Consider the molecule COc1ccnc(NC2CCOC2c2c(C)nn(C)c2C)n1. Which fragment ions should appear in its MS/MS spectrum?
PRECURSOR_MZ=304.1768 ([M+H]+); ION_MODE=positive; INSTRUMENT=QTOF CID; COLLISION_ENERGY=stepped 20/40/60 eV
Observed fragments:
+++ [>30%]	304.178; 123.092; 194.093; 286.167
++ [5-30%]	179.118; 151.087; 109.040; 161.108
